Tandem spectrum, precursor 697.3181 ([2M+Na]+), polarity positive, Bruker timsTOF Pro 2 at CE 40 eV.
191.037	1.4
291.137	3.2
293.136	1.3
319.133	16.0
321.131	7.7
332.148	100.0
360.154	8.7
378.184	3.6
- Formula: C17H19N7O
- Interpreted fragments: 360.154 C17H19N7NaO+
- Best-matching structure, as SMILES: C1CCCN(C(=O)c2ccc(-n3cnnn3)cc2)C1Cn1cccn1
